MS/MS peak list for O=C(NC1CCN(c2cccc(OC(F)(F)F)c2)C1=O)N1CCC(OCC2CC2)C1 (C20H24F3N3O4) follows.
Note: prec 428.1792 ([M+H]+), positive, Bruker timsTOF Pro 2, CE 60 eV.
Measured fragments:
70.0652|100,
86.0236|12,
88.0755|29,
96.0811|11,
100.0758|24,
114.0553|19,
130.0654|16,
158.0607|26,
188.0324|35,
190.0479|44,
216.0637|28,
244.0583|25
Collision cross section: 208.2
